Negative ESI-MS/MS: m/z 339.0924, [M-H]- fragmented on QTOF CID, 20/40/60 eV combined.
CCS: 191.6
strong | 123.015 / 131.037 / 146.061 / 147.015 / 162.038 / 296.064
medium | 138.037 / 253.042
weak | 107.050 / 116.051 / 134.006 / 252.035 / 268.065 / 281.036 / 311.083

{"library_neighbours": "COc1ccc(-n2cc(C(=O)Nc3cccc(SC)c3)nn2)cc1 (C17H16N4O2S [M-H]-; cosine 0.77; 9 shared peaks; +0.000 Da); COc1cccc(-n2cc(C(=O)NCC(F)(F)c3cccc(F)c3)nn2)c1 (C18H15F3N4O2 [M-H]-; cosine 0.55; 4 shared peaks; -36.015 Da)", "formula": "C17H16N4O2S", "precursor_ion": "C17H15N4O2S-", "name": "1-(3-methoxyphenyl)-N-[4-(methylsulfanyl)phenyl]-1H-1,2,3-triazole-4-carboxamide", "smiles": "c1ccc(OC)cc1-n1cc(C(=O)Nc2ccc(SC)cc2)nn1"}
